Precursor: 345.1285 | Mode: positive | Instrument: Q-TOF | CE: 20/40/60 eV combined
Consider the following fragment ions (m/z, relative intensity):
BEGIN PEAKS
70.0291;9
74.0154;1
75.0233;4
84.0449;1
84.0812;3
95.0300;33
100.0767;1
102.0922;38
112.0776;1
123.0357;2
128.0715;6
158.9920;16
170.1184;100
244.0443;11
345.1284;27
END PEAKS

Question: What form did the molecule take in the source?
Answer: [M+H]+
Question: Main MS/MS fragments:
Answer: 170.1184 C9H16NO2+; 102.0922 C5H12NO+; 95.0300 C6H4F+
Question: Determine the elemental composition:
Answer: C15H21FN2O4S
Question: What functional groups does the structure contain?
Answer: amide, sulfonamide, benzene ring, morpholine, aryl fluoride
Question: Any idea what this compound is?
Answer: 4-fluoro-N-{4-[(2R)-2-methylmorpholin-4-yl]-4-oxobutyl}benzene-1-sulfonamide
Question: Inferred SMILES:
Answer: CC1CN(C(=O)CCCNS(=O)(=O)c2ccc(F)cc2)CCO1
